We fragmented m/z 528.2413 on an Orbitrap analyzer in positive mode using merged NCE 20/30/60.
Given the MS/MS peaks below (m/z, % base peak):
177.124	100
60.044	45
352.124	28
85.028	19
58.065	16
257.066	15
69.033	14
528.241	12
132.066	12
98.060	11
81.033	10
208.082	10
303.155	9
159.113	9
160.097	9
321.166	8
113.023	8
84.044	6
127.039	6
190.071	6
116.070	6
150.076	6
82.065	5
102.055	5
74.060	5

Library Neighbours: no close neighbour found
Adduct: [M+H]+
Formula: C20H37N3O13
Fragments: 352.124 C13H22NO10+; 257.066 C11H13O7+; 177.124 C7H17N2O3+; 132.066 C5H10NO3+; 85.028 C4H5O2+; 69.033 C4H5O+; 60.044 C2H6NO+; 58.065 C3H8N+
Smiles: C1(O)C(NC)CC(N)C(O)C1OC1OC(CO)C(O)C2OC3(OC(C(N)CO)C(O)C(O)C3O)OC12
Name: hygromycin b
Main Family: Streptomycetaceae
